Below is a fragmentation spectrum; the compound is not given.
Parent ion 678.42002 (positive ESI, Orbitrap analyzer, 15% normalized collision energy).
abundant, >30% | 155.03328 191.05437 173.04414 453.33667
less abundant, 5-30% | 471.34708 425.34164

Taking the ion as [M+NH4]+, the neutral mass is 678.42002 - 18.0338 = 660.3862 Da.
Q: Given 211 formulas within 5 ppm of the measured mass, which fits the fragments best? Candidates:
C34H48N10O4 +0.3 ppm, 100%
C38H57FO6S +0.3 ppm, 100%
C30H53FN6O9 +0.6 ppm, 100%
C37H56O10 -1.7 ppm, 100%
Parsimony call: C37H56O10 (-1.7 ppm, RDBE 10) beats C34H48N10O4, which covers the fragments equally but needs more heteroatom kinds.
Can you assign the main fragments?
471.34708 C30H47O4+, loss of C7H13NO6
453.33667 C30H45O3+, loss of C7H15NO7
191.05437 C7H11O6+, loss of C30H49NO4
173.04414 C7H9O5+, loss of C30H51NO5
155.03328 C7H7O4+, loss of C30H53NO6
Biosynthetic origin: Terpenoids > Triterpenoids > Oleanane triterpenoids
Source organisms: Silene vulgaris
Compound: gypsogenin-3-O-glucuronide. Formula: C37H56O10. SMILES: COC(=O)C1OC(OC2CCC3(C)C(CCC4(C)C3CC=C3C5CC(C)(C)CCC5(C(=O)O)CCC34C)C2(C)C=O)C(O)C(O)C1O.
